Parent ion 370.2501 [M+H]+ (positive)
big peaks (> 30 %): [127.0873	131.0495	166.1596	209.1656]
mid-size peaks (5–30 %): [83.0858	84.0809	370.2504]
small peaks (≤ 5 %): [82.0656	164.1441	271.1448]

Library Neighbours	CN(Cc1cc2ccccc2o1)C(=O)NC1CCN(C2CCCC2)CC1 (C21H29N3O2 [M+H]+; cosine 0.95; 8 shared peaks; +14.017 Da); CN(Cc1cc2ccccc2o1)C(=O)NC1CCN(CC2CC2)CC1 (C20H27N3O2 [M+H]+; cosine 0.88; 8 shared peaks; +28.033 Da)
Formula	C22H31N3O2
Fragments	209.1656 C12H21N2O+; 166.1596 C11H20N+; 131.0495 C9H7O+; 127.0873 C6H11N2O+; 84.0809 C5H10N+
Smiles	CN(Cc1cc2ccccc2o1)C(=O)NC1CCN(C2CCCCC2)CC1
Instrument	Bruker timsTOF Pro 2
Collision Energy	40 eV
Ccs	193.3
